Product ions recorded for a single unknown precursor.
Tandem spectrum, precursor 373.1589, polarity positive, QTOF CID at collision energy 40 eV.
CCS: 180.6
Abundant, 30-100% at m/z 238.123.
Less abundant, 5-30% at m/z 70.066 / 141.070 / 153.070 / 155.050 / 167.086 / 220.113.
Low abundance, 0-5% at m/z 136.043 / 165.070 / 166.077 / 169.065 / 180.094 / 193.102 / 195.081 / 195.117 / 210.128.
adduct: [M+H]+
neutral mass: 372.1508
precursor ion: C20H25N2O3S+
fragments: 238.123 C16H16NO+, 220.113 C16H14N+, 141.070 C11H9+
diagnostic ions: 70.066 = pyrrolinium (proline/pyrrolidine immonium)
formula: C20H24N2O3S
rdbe: 10
groups: urea; benzene ring; pyrrolidine
smiles: O=C(NC1CCS(=O)(=O)C1)N1CCCC1Cc1cccc2ccccc12
